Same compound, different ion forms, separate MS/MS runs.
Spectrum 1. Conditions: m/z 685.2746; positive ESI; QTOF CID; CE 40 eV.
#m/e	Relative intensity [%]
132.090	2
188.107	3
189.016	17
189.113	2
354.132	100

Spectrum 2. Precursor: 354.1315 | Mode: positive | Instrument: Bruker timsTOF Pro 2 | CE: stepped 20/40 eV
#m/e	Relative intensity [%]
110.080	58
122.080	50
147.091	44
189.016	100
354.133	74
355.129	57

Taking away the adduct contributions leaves 331.1427 from 685.2746 as [2M+Na]+; 331.1423 from 354.1315 as [M+Na]+.
{"formula": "C18H21NO5", "fragments": "from the [M+Na]+ precursor, 189.016 C8H6NaO4+", "smiles": "Cc1coc(CC(=O)O)c1C(=O)N(C)c1ccc(OC(C)C)cc1"}
